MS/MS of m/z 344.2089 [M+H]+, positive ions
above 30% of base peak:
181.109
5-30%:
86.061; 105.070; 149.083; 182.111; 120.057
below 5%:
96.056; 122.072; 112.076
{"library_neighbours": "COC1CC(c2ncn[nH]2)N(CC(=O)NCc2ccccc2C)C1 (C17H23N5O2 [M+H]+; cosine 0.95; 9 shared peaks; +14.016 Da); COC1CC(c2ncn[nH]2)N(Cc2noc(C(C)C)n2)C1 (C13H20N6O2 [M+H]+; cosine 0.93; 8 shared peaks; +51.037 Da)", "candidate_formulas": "C18H25N5O2 (+2.3 ppm), C14H30FNO7 (+2.9 ppm), C15H31F2NO3S (+6.9 ppm), C12H30ClN5O4 (+8.7 ppm), C16H24F3N5 (+9.4 ppm); 28 CHNOPSFCl formulas within 10 ppm", "formula": "C18H25N5O2", "fragments": "181.109 C8H13N4O+; 149.083 C7H9N4+; 120.057 C6H6N3+; 105.070 C8H9+; 86.061 C4H8NO+", "smiles": "COC1CC(c2ncn[nH]2)N(CC(=O)N(C)Cc2ccccc2C)C1", "name": "2-[(2S,4R)-4-methoxy-2-(1H-1,2,4-triazol-5-yl)pyrrolidin-1-yl]-N-methyl-N-[(2-methylphenyl)methyl]acetamide", "instrument": "Bruker timsTOF Pro 2", "collision_energy": "40 eV", "ccs": "181.5"}
